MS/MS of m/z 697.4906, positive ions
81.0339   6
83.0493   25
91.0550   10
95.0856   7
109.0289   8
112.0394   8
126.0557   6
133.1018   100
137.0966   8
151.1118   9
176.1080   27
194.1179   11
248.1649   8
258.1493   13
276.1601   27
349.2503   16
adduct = [2M+H]+
formula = C20H32N2O3
smiles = CCN(CC)Cc1ccc(C(=O)NCC2CCC3(CCCCC3)O2)o1
name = 5-[(diethylamino)methyl]-N-({1-oxaspiro[4.5]decan-2-yl}methyl)furan-2-carboxamide
instrument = Bruker timsTOF Pro 2
collision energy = 60 eV
ccs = 261.1
